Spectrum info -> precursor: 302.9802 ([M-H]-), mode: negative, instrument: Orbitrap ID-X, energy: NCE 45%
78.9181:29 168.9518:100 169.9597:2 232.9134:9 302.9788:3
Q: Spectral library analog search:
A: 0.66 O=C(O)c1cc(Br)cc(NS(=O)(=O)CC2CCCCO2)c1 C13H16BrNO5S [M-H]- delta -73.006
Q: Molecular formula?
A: C10H13BrN2O2S
Q: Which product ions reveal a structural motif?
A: 78.9181 = bromide
Q: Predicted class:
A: Sulfanilides
Q: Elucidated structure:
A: O=S(=O)(Nc1ccc(Br)cc1)N1CCCC1
